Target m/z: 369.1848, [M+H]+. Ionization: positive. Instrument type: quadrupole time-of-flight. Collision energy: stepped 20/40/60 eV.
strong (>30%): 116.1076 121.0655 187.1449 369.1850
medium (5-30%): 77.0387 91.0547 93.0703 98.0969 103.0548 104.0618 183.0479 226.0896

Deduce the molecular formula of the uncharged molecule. C18H28N2O4S. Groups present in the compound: amide, tertiary amine, benzene ring, morpholine. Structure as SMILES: CC1CN(C(=O)CN(C)C(C)c2ccc(S(C)(=O)=O)cc2)CC(C)O1.
